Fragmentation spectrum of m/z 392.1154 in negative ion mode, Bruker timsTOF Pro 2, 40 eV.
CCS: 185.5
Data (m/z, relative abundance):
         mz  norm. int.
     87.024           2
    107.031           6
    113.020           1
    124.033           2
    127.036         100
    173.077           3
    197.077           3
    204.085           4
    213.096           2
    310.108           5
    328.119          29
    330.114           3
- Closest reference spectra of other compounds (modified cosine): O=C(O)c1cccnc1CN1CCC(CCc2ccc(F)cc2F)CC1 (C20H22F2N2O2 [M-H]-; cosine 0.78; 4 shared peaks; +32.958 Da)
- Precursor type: [M-H]-
- neutral_monoisotopic_mass: 393.1210
- Candidate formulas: C23H23NOS2 (+1.5 ppm), C13H26Cl2FN3O5 (-1.7 ppm), C20H21F2NO3S (+4.2 ppm), C13H29FNO5PS2 (+4.6 ppm), C18H21ClFN5S (+9.3 ppm); 138 CHNOPSFCl formulas within 10 ppm
- Candidate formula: C20H21F2NO3S
- Fragment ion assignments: 310.108 C16H18F2NOS-, 127.036 C7H5F2-, 107.031 C7H4F-
- Known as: 3-({3-[(2,4-difluorophenyl)methyl]-3-hydroxy-8-azabicyclo[3.2.1]octan-8-yl}methyl)thiophene-2-carboxylic acid
- SMILES: O=C(O)c1sccc1CN1C2CCC1CC(O)(Cc1ccc(F)cc1F)C2
